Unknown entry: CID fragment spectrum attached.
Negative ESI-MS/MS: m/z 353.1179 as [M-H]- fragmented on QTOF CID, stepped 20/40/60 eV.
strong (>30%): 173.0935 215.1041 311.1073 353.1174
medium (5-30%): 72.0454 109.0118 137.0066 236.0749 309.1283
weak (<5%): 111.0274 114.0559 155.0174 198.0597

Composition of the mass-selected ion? C16H21N2O5S-
Ion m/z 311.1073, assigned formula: C14H19N2O4S-
Detected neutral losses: C2H2O (ketene) to 311.1073; CO2 (carbon dioxide) to 309.1283
Formula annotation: C16H22N2O5S
Please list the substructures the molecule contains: carboxylic acid, amide, morpholine, thiophene
Structure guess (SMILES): CC(=O)N(CC(=O)O)CC1CN(C(=O)Cc2ccc(C)s2)CCO1
